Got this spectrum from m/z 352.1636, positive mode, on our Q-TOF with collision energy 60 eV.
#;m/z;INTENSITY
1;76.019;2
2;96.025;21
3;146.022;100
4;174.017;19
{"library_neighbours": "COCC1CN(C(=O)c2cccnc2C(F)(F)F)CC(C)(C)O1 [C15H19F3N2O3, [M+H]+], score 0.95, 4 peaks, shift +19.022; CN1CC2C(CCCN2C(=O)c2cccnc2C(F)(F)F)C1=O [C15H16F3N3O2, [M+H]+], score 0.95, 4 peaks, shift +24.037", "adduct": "[M+H]+", "neutral_mass": "351.1558", "candidate_formulas": "C18H20F3N3O (+1.4 ppm), C12H22FN5O6 (+2.6 ppm), C21H19F2N3 (+4.6 ppm), C14H27FN3O2PS (+5.0 ppm); 53 CHNOPSFCl formulas within 10 ppm", "formula": "C18H20F3N3O", "precursor_ion": "C18H21F3N3O+", "name": "N-[2-(dimethylamino)-2-(4-methylphenyl)ethyl]-2-(trifluoromethyl)pyridine-3-carboxamide", "smiles": "Cc1ccc(C(CNC(=O)c2cccnc2C(F)(F)F)N(C)C)cc1"}
